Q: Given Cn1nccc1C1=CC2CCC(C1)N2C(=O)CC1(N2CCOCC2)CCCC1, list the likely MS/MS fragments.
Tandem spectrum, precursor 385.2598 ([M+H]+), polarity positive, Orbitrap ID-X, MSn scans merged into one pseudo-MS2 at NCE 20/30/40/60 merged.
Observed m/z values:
high (over 30%): 154.1226 [C9H16NO+] | mid (5 to 30%): 44.0495 [C2H6N+], 67.0542 [C5H7+], 68.0494 [C4H6N+], 110.0964 [C7H12N+], 173.1074 [C11H13N2+], 298.1916 [C18H24N3O+], 385.2597 [C22H33N4O2+] | low (up to 5%): 55.0542 [C4H7+], 56.0495 [C3H6N+], 91.0542 [C7H7+], 95.0603, 123.0916 [C7H11N2+], 190.1339 [C11H16N3+]
